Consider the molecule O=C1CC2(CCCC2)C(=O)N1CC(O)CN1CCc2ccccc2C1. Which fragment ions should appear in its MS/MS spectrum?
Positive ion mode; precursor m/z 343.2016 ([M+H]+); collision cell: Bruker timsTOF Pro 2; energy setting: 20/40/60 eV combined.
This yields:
Ion m/z	relative abundance	Annotation
343.2022	1000	C20H27N2O3+
172.1129	502	C12H14N+
210.1133	180	C11H16NO3+
154.0868	77	C8H12NO2+
170.0969	74	C12H12N+
105.0704	69	C8H9+
239.1396	55	C12H19N2O3+
81.0700	55	C6H9+
95.0858	42	C7H11+
74.0600	38	C3H8NO+
166.0870	34	C9H12NO2+
325.1915	33	C20H25N2O2+
